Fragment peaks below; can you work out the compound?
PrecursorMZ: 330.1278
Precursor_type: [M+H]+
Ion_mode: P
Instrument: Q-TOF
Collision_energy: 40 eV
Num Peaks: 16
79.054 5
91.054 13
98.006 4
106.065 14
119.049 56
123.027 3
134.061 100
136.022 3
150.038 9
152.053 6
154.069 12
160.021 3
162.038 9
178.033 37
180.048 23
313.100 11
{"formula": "C17H19N3O2S", "name": "N-[(3-carbamoylphenyl)methyl]-4-cyclopentyl-1,3-thiazole-5-carboxamide", "smiles": "NC(=O)c1cccc(CNC(=O)c2scnc2C2CCCC2)c1"}
